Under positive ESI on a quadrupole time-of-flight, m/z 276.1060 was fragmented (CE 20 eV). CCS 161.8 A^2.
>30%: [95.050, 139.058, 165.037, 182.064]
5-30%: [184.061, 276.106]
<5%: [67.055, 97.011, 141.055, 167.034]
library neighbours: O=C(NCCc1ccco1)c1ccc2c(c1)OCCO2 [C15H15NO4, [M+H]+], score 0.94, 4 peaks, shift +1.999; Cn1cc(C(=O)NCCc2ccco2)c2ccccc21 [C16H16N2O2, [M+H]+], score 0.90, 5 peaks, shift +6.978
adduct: [M+H]+
candidate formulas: C9H16F3NO5 (+2.4 ppm), C15H17NO2S (+2.6 ppm), C11H17NO7 (-6.5 ppm), C9H20Cl2FN3O (+7.2 ppm), C8H20ClFN3O2P (+7.8 ppm); 24 CHNOPSFCl formulas within 10 ppm
formula: C15H17NO2S
rdbe: 8
smiles: O=C(NCCc1ccco1)c1csc2c1CCCC2
